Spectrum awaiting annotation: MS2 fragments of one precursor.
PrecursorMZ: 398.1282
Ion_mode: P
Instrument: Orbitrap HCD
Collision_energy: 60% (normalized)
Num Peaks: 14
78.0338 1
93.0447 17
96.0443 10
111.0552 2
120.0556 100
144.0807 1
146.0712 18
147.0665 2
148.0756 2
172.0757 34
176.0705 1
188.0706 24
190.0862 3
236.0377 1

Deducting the [M+H]+ adduct from the precursor gives 398.1282 - 1.0073 = 397.1209 Da.
Formula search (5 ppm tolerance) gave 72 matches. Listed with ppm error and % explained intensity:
C10H21FN9O3PS -0.1 ppm, 100%
C19H19N5O3S +0.2 ppm, 100%
C14H20ClN9OS +2.3 ppm, 100%
C16H20FN5O4S -2.7 ppm, 100%
Parsimony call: C19H19N5O3S (+0.2 ppm, RDBE 13) beats C14H20ClN9OS, which covers the fragments equally but needs more heteroatom kinds.
Proposed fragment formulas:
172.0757 C11H10NO+, loss of C8H10N4O2S
146.0712 C8H8N3+, loss of C11H12N2O3S
120.0556 C6H6N3+, loss of C13H14N2O3S
Assign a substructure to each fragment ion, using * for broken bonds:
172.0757 *c1cc2c3c(c1)CC(=O)N3CCC2
146.0712 *C(C)c1nnc2ccccn12
120.0556 *c1nnc2ccccn12
Compound: CC(NS(=O)(=O)c1cc2c3c(c1)CC(=O)N3CCC2)c1nnc2ccccn12; Formula: C19H19N5O3S
